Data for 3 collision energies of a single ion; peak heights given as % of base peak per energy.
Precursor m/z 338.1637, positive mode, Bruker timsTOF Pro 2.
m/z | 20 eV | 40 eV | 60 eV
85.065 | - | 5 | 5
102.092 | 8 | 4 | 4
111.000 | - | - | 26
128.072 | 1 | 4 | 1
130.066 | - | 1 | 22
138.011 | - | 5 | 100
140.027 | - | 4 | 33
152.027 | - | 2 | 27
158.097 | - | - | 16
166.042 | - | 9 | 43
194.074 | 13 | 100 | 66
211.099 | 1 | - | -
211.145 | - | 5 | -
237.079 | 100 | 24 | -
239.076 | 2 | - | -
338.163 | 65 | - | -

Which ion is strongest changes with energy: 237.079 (C12H14ClN2O+) at the low end, 138.011 (C7H5ClN+) at the high end.
Q: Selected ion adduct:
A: [M+H]+
Q: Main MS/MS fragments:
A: 237.079 C12H14ClN2O+; 194.074 C11H13ClN+; 166.042 C9H9ClN+; 158.097 C11H12N+; 152.027 C8H7ClN+; 140.027 C7H7ClN+; 138.011 C7H5ClN+; 130.066 C9H8N+
Q: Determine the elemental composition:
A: C17H24ClN3O2
Q: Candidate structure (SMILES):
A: O=C(NC1CCCN(c2ccccc2Cl)C1)N1CCCC1CO
Q: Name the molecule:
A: (2R)-N-[1-(2-chlorophenyl)piperidin-3-yl]-2-(hydroxymethyl)pyrrolidine-1-carboxamide
